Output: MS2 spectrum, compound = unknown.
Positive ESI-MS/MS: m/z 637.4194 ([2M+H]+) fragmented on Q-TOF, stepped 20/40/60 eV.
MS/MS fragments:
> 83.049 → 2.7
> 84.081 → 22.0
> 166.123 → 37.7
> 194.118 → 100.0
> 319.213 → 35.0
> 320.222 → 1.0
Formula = C17H26N4O2
Name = 1-(2-methylcyclopropanecarbonyl)-N-(5-propyl-1H-pyrazol-3-yl)piperidine-2-carboxamide
Smiles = CCCc1cc(NC(=O)C2CCCCN2C(=O)C2CC2C)n[nH]1
